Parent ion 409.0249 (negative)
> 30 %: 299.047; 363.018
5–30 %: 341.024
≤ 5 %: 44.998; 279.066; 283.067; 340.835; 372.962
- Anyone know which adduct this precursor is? [M+HCOO]-
- Assigned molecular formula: C12H20Cl4N2O2
- Precursor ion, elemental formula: C13H21Cl4N2O4-
- MS2 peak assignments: 363.018 C12H19Cl4N2O2-, 299.047 C11H18Cl3N2O-, 279.066 C11H17Cl2N2O2-
- Which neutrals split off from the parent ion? CH2O2 (formic acid from the adduct) to 363.018
- Is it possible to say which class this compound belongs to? Carboxylic acid derivatives
- Annotated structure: O=C(NCCCCCCCCNC(=O)C(Cl)Cl)C(Cl)Cl
- MS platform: Orbitrap ID-X
- Which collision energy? NCE 15%
